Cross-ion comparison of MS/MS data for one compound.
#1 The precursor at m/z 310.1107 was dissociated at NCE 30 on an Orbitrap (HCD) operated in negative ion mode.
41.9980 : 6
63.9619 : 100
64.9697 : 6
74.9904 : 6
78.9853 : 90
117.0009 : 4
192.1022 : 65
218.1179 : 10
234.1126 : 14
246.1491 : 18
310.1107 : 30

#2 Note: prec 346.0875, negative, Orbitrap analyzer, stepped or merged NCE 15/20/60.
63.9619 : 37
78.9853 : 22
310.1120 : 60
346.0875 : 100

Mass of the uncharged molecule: 311.1180 from 310.1107 as [M-H]-, 311.1181 from 346.0875 as [M+Cl]-.
Formula	C15H21NO4S
Fragments	from the [M+Cl]- precursor, 310.1120 C15H20NO4S-, 78.9853 CH3O2S-, 63.9619 O2S-
Smiles	CCCCOc1ccc(C(=O)NC2CCS(=O)(=O)C2)cc1
Name	4-butoxy-N-(1,1-dioxidotetrahydrothiophen-3-yl)benzamide
